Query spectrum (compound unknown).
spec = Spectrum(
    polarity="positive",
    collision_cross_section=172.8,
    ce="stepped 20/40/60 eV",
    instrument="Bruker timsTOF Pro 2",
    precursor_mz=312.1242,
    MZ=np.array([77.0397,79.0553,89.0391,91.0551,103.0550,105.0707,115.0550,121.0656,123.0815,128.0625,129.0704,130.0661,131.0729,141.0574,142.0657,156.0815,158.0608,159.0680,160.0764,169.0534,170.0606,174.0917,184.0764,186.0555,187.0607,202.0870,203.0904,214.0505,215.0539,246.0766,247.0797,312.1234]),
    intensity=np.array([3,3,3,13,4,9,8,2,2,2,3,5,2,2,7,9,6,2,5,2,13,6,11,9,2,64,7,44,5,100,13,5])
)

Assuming [M+H]+, what neutral mass results? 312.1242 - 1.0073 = 311.1169 Da.
Candidate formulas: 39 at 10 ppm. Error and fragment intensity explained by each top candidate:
C11H17N7O2S +1.5 ppm, 95%
C9H19FN5O4P +3.4 ppm, 94%
C18H17NO4 +3.7 ppm, 93%
C11H14FN7O3 +8.7 ppm, 95%
Rather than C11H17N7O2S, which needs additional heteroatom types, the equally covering C18H17NO4 is selected (+3.7 ppm, RDBE 11).
Working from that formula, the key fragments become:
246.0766 C13H12NO4+, loss of C5H6
214.0505 C12H8NO3+, loss of C6H10O
202.0870 C12H12NO2+, loss of C6H6O2
184.0764 C12H10NO+, loss of C6H8O3
170.0606 C11H8NO+, loss of C7H10O3
105.0707 C8H9+, loss of C10H9NO4
91.0551 C7H7+, loss of C11H11NO4
Parts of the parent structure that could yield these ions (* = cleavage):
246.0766 *C1C(=O)N(c2ccc(C(=O)OC)cc2C)C(=O)C1*
ID: c1(C)cc(C(=O)OC)ccc1N1C(=O)C2C3C=CC(C3)C2C1=O  FORMULA: C18H17NO4
